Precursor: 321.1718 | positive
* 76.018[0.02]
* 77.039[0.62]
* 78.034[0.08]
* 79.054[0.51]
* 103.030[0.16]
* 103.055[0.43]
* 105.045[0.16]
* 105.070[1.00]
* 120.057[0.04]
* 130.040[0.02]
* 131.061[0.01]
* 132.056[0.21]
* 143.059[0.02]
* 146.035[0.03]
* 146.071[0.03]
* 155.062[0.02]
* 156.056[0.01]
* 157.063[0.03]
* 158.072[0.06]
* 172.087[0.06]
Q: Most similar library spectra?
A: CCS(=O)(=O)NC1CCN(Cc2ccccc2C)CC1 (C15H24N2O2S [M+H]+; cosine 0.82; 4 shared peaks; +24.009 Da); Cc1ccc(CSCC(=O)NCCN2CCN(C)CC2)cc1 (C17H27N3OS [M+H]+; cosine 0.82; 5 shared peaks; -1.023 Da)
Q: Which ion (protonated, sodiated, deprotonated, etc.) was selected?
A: [M+H]+
Q: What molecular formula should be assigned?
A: C19H20N4O
Q: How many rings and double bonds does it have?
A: 12
Q: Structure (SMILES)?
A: N#Cc1cccnc1NCC1CC(=O)N(CCc2ccccc2)C1
Q: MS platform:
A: Bruker timsTOF Pro 2
Q: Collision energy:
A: 60 eV
Q: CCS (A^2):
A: 171.3
